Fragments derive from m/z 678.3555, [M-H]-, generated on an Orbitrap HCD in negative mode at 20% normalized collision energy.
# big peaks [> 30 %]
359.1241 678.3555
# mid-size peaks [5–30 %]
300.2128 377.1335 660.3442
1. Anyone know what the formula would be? C30H49N9O9
2. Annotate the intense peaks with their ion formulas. 359.1241 C18H19N2O6-
3. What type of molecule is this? Carboxylic acids and derivatives / Amino acids, peptides, and analogues
4. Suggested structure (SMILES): CC(C)C(NC(=O)C(CC(=O)O)NC(=O)C(CCCCN)NC(=O)C(N)CCCN=C(N)N)C(=O)NC(Cc1ccc(O)cc1)C(=O)O
5. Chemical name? Thymopentin
